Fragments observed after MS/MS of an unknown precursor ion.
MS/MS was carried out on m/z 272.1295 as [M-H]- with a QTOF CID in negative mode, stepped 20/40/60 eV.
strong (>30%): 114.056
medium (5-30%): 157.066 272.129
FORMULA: C16H19NO3
NAME: (2S)-1-(3-phenylpent-4-enoyl)pyrrolidine-2-carboxylic acid
SMILES: C=CC(CC(=O)N1CCCC1C(=O)O)c1ccccc1
